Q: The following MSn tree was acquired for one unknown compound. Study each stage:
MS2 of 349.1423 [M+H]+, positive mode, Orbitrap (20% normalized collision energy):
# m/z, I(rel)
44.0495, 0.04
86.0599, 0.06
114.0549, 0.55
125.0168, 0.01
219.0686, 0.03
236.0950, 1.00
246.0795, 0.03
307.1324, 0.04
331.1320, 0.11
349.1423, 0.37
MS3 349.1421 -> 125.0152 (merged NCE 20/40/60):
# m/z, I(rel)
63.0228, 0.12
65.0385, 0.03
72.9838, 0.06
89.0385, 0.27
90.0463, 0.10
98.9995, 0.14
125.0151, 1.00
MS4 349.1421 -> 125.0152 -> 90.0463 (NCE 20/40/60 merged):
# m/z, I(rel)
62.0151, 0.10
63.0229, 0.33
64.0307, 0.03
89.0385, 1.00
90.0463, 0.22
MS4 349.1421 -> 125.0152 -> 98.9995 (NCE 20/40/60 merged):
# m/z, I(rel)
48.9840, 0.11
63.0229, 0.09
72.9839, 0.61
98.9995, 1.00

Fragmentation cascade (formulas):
C17H22ClN4O2+ -(C10H16N4O2)-> C7H6Cl+ -(Cl)-> C7H6+
C17H22ClN4O2+ -(C10H16N4O2)-> C7H6Cl+ -(C2H2)-> C5H4Cl+
formula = C17H21ClN4O2
smiles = CC(=O)N(C)CC(=O)NCCc1cn(Cc2ccc(Cl)cc2)cn1
